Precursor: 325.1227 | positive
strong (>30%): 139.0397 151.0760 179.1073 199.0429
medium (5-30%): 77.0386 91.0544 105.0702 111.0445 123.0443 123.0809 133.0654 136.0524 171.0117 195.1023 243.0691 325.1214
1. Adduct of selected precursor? [M+H]+
2. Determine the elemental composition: C15H20N2O4S
3. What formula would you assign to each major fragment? 199.0429 C9H11O3S+, 179.1073 C11H15O2+, 151.0760 C9H11O2+
4. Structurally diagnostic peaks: 77.0386 = phenyl
5. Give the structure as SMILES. CCOc1cc(S(=O)(=O)n2ccnc2C)c(OCC)cc1C
6. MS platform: Bruker timsTOF Pro 2
7. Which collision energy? stepped 20/40/60 eV
8. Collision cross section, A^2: 174.3
